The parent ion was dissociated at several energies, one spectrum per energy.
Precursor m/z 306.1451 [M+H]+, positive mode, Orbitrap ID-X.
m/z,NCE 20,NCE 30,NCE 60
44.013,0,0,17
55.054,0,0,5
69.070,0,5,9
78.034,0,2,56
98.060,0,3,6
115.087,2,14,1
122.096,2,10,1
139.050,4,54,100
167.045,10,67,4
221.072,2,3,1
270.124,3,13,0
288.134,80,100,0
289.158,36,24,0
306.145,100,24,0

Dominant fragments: 288.134 C15H18N3O3+; 270.124 C15H16N3O2+; 78.034 C5H4N+; 44.013 CH2NO+
Q: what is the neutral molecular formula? C15H19N3O4
Propose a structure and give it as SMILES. NC(=O)c1ccc(C(=O)N2CCC(CCC(=O)O)CC2)nc1
